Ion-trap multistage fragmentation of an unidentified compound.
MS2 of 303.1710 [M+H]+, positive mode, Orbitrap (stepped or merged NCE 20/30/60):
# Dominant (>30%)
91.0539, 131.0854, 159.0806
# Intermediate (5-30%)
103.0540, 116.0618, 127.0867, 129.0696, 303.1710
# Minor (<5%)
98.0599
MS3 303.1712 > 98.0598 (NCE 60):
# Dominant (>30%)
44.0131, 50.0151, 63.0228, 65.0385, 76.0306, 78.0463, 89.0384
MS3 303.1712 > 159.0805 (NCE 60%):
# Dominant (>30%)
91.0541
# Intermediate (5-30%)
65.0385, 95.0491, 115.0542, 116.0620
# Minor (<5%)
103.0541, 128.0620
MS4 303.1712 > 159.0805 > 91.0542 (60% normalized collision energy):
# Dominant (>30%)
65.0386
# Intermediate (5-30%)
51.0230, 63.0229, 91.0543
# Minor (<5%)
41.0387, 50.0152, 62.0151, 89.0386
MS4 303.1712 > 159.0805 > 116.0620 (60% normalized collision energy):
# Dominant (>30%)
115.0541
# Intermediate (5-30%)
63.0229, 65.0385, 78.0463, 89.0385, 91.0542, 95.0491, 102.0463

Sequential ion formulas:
C17H23N2O3+ -(C12H15NO2)-> C5H8NO+
C17H23N2O3+ -(C6H12N2O2)-> C11H11O+ -(C4H4O)-> C7H7+
C17H23N2O3+ -(C6H12N2O2)-> C11H11O+ -(C2H3O)-> C9H8+
formula: C17H22N2O3
smiles: NC(=O)C1(O)CCN(C(=O)C2(Cc3ccccc3)CC2)CC1
